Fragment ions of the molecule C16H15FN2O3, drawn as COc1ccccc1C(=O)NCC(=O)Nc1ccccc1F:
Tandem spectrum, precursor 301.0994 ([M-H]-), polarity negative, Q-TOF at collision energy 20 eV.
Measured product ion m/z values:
LARGE (above 30% of base peak): 249.067 [C15H9N2O2-] 301.099 [C16H14FN2O3-] 190.051 [C10H8NO3-] 118.031
MEDIUM (5-30%): 110.041 [C6H5FN-] 175.027 [C9H5NO3-] 281.091 [C16H13N2O3-]
SMALL (below 5%): 175.021 175.033 90.036 174.041 [C9H6N2O2-]
CCS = 170.3
